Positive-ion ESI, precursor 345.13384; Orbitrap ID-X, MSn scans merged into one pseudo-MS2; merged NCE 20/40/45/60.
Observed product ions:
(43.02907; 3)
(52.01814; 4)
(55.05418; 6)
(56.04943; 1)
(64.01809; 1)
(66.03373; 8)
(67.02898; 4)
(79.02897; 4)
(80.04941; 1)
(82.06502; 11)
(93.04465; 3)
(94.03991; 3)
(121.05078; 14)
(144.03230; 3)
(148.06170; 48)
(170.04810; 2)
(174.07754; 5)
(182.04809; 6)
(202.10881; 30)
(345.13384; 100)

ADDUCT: [M+H]+
NEUTRAL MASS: 344.1265
PRECURSOR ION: C15H18ClN8+
FRAGMENTS: 202.10881 C10H12N5+, 182.04809 C8H9ClN3+, 148.06170 C6H6N5+, 121.05078 C5H5N4+, 82.06502 C5H8N+
FORMULA: C15H17ClN8
RDBE: 11
GROUPS: piperidine, pyrimidine, aryl chloride
SMILES: CN(c1ncc(Cl)cn1)C1CCN(c2ccc3nncn3n2)CC1
